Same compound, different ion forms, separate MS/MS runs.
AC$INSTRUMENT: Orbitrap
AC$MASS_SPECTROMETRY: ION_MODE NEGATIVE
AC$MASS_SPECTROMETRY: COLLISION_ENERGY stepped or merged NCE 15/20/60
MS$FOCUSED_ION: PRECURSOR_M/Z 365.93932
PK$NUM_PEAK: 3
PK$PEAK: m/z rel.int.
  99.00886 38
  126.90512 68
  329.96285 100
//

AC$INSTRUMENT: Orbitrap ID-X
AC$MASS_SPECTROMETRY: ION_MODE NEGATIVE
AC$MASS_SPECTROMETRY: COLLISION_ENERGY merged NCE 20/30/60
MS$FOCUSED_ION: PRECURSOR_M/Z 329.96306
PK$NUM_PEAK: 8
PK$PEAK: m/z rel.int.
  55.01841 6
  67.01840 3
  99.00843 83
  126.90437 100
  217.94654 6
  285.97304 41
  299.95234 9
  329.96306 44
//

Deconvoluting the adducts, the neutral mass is 330.9699 from 365.93932 as [M+Cl]-, 330.9703 from 329.96306 as [M-H]-.
1. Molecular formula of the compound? C11H10INO3
2. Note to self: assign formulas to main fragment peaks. from the [M-H]- precursor, 299.95234 C10H7INO2-, 285.97304 C10H9INO-, 126.90437 I-, 99.00843 C4H3O3-, 55.01841 C3H3O-
3. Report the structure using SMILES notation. O=C(O)C1CC(=O)N(c2ccc(I)cc2)C1
